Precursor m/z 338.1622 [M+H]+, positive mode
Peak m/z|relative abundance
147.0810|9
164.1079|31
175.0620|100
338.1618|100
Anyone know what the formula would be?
C18H19N5O2
Tentative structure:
Cc1nc2ccc(NC(=O)N3CCCC3c3ccc(O)cc3)cn2n1
Compound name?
2-(4-hydroxyphenyl)-N-{2-methyl-[1,2,4]triazolo[1,5-a]pyridin-6-yl}pyrrolidine-1-carboxamide
Instrument:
Bruker timsTOF Pro 2
Energy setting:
20 eV
Collision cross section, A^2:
184.9
